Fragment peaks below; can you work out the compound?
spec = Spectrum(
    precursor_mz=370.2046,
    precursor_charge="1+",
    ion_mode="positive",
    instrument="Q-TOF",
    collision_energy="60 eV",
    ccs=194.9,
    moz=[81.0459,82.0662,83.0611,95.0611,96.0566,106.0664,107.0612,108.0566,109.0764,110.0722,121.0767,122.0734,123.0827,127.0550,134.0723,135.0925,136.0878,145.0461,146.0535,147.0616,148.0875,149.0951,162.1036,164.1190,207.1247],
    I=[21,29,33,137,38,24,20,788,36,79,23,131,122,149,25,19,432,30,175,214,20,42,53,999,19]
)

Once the [M+H]+ adduct is accounted for, M = 370.2046 - 1.0073 = 369.1973 Da.
Note: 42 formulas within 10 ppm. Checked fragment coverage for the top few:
C17H25F2N5O2 -0.8 ppm, 100%
C20H24FN5O +2.3 ppm, 100%
C15H27N7O2S +7.1 ppm, 100%
While C20H24FN5O and C17H25F2N5O2 explain an equal share of the peaks, the assignment goes to C20H24FN5O (+2.3 ppm, RDBE 11).
The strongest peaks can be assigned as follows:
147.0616 C10H8F+, loss of C10H17N5O
146.0535 C10H7F+, loss of C10H18N5O
109.0764 C6H9N2+, loss of C14H16FN3O
83.0611 C4H7N2+, loss of C16H18FN3O
Structural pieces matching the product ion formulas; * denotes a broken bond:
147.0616 *C1C2Cc3cc(F)ccc3C12
146.0535 *C1C2Cc3cc(F)ccc3C12
83.0611 *c1cnn(C)c1
The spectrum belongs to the C20H24FN5O compound Cn1cc(N2CCCC(NC(=O)NC3C4Cc5cc(F)ccc5C43)C2)cn1.
